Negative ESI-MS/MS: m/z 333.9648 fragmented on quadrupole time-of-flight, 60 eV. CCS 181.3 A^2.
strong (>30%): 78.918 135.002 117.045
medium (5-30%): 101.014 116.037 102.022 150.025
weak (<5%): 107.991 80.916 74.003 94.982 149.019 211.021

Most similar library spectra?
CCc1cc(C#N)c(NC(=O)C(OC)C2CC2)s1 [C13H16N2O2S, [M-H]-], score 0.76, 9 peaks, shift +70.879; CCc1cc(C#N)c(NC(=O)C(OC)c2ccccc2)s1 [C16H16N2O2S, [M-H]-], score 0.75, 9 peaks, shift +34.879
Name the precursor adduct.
[M-H]-
Write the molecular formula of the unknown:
C13H10BrN3OS
Which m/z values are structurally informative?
78.918 = bromide
Proposed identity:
5-bromo-N-(3-cyano-5-ethylthiophen-2-yl)pyridine-2-carboxamide
Putative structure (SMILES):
O=C(Nc1sc(CC)cc1C#N)c1ccc(Br)cn1
